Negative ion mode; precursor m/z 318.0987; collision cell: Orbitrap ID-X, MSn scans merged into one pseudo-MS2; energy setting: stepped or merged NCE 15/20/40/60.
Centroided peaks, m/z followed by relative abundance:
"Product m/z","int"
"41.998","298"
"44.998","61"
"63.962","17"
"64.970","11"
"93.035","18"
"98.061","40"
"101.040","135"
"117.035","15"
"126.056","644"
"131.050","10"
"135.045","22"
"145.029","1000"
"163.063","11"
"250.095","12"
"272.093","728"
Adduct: [M+HCOO]-
Formula: C15H15NO4
Smiles: O=C(NCC1(O)CCC1)c1cc(=O)c2ccccc2o1
